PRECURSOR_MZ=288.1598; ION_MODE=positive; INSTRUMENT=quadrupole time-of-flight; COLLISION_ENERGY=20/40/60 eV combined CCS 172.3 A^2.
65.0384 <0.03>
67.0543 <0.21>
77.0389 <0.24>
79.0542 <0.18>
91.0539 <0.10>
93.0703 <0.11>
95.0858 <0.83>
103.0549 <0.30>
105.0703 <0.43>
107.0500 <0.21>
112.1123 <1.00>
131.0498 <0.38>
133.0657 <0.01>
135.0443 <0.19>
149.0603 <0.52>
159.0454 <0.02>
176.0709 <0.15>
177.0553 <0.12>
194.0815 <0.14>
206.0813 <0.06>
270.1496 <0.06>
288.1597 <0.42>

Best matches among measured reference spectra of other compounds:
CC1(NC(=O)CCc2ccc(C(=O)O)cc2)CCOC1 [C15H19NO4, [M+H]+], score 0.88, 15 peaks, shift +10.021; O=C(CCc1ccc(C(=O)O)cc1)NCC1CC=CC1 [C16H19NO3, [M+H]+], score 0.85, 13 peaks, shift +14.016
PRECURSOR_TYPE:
[M+H]+
Formula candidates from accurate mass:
C17H21NO3 (+1.3 ppm), C11H22N5O2P (+4.9 ppm), C11H23F2NO5 (-6.6 ppm); 16 CHNOPSFCl formulas within 10 ppm
Formula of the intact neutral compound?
C17H21NO3
Formula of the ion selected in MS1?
C17H22NO3+
Formula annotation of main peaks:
149.0603 C9H9O2+; 131.0498 C9H7O+; 112.1123 C7H14N+; 105.0703 C8H9+; 103.0549 C8H7+; 95.0858 C7H11+; 77.0389 C6H5+; 67.0543 C5H7+
Compound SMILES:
O=C(CCc1ccc(C(=O)O)cc1)NCC1CC=CCC1
